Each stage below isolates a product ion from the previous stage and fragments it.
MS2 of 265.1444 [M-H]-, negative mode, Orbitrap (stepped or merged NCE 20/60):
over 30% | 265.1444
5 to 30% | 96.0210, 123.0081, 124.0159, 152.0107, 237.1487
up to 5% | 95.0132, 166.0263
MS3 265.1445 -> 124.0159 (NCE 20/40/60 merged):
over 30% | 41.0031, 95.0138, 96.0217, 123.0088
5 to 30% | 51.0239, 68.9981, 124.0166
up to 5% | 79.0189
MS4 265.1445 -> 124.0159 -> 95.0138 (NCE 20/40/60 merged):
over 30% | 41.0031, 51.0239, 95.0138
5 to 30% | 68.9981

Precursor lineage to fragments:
C15H21O4- -(C9H17O)-> C6H4O3- -(CHO)-> C5H3O2-
{"formula": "C15H22O4", "class": "Organic oxygen compounds / Organooxygen compounds", "smiles": "CCCCCCCCCC1=C(O)C(=O)C=C(O)C1=O", "name": "Homoembelin"}
